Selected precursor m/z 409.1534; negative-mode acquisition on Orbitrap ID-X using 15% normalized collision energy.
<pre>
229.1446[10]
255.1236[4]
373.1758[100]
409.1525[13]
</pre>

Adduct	[M+Cl]-
Neutral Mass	374.1855
Candidate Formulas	C11H28F2N8S2 (-1.7 ppm), C13H26N8O3S (-2.3 ppm), C21H22N6O (-4.0 ppm), C11H25F3N8OS (+4.2 ppm), C13H31FN4O3S2 (+4.9 ppm); 38 CHNOPSFCl formulas within 5 ppm
Formula	C21H22N6O
Class	Benzene and substituted derivatives / N-phenylureas
Name	Glasdegib
Smiles	CN1CCC(NC(=O)Nc2ccc(C#N)cc2)CC1c1nc2ccccc2[nH]1
